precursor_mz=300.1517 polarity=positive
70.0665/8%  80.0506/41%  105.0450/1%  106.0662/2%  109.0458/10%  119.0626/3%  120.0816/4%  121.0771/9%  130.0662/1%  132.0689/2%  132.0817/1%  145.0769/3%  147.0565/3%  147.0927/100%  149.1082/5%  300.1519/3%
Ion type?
[M+H]+
Proposed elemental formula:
C17H18FN3O
Q: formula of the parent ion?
C17H19FN3O+
Peak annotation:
147.0565 C8H7N2O+, 109.0458 C7H6F+, 70.0665 C4H8N+
Diagnostic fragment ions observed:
109.0458 = fluorobenzyl; 70.0665 = pyrrolinium (proline/pyrrolidine immonium)
Report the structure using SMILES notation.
O=C(NCc1ccccc1F)N1CCCC1c1ccncc1
Instrument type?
Bruker timsTOF Pro 2
Energy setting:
40 eV
CCS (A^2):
173.8
